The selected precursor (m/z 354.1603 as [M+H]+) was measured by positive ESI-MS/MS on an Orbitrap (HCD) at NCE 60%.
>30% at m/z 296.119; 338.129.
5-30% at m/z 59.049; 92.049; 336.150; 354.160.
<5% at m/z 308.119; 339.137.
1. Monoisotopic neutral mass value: 353.1528
2. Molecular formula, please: C23H19N3O
3. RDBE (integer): 16
4. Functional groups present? alcohol; nitrile; benzene ring; imidazole
5. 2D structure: CC(C)(O)c1ccc2c(c1)ncn2-c1cccc(-c2ccccc2C#N)c1
